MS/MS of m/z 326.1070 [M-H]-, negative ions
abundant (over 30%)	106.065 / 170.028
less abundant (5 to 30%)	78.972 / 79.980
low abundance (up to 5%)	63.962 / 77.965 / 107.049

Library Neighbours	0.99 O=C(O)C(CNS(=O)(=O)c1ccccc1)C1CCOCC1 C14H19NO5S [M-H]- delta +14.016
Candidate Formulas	C15H21NO5S (+0.7 ppm), C14H19FN3O3P (-1.6 ppm), C8H16ClF2N9O (+2.6 ppm), C11H20F2N3O4P (-5.1 ppm), C13H18ClF4N3 (+5.3 ppm); 48 CHNOPSFCl formulas within 10 ppm
Formula	C15H21NO5S
Fragments	170.028 C7H8NO2S-, 107.049 C7H7O-, 106.065 C7H8N-, 79.980 H2NO2S-, 78.972 HNO2S-, 77.965 NO2S-
Groups	carboxylic acid, sulfonamide, benzene ring
Name	3-(3-methylbenzenesulfonamido)-2-(oxan-4-yl)propanoic acid
Smiles	C1COCCC1C(CNS(=O)(=O)c1cccc(C)c1)C(=O)O
Instrument	Bruker timsTOF Pro 2
Collision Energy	60 eV
Ccs	175.9
